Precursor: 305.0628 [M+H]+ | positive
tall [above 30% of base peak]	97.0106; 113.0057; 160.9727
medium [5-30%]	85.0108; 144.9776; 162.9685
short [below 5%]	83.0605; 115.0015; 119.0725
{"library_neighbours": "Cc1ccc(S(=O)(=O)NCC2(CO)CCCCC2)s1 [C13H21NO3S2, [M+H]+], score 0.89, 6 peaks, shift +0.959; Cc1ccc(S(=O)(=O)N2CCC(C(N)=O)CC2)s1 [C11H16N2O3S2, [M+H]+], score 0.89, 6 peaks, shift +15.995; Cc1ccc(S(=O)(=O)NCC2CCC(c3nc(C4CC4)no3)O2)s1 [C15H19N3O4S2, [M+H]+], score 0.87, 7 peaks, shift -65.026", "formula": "C11H16N2O4S2", "fragments": "160.9727 C5H5O2S2+; 144.9776 C5H5OS2+; 97.0106 C5H5S+; 85.0108 C4H5S+; 83.0605 C4H7N2+", "smiles": "COCC(=O)NC1CN(S(=O)(=O)c2ccc(C)s2)C1", "instrument": "Bruker timsTOF Pro 2", "collision_energy": "40 eV", "ccs": "162.4"}
